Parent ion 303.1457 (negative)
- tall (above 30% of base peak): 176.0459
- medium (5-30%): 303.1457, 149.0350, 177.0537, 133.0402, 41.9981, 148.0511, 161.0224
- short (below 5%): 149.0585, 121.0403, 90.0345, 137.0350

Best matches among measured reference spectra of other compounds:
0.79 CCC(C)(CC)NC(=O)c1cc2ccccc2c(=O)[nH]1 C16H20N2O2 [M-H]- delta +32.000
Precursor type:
[M-H]-
Possible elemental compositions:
C15H28O2S2 (-0.3 ppm), C15H20N4O3 (-1.9 ppm), C15H23ClF2N2 (+3.9 ppm), C10H23F3N4OS (-4.9 ppm); 12 CHNOPSFCl formulas within 5 ppm
Which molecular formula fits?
C15H20N4O3
Annotate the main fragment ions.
177.0537 C8H7N3O2-; 176.0459 C8H6N3O2-; 149.0350 C7H5N2O2-
Double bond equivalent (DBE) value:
8
Best-matching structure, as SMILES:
CC1CCN(C(=O)C(=O)N2CCc3c(nc[nH]c3=O)C2)CC1
Instrument:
Orbitrap ID-X
Energy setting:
NCE 45
